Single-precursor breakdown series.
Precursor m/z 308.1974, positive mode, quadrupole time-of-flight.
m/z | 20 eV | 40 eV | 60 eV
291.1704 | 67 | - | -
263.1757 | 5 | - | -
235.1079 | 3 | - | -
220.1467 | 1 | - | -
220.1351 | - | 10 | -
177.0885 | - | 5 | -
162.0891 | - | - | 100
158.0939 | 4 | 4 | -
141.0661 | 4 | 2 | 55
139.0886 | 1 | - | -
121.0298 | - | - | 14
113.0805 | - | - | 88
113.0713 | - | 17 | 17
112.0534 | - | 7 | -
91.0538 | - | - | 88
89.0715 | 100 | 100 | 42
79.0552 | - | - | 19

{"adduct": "[M+H]+", "fragments": "291.1704 C16H23N2O3+, 113.0713 C5H9N2O+, 91.0538 C7H7+, 89.0715 C3H9N2O+", "formula": "C16H25N3O3", "smiles": "CN(CC(N)=O)C(=O)NCCOc1ccccc1C(C)(C)C"}
